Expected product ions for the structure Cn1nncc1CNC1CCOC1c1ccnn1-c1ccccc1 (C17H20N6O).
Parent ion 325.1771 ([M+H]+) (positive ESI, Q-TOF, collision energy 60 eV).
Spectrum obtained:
strong (>30%): 130.0660 157.0767 117.0594
medium (5-30%): 167.0735 84.0569 145.0769 103.0551 156.0703 168.0776 77.0397 128.0503 91.0555 155.0611 104.0517 129.0617 115.0552
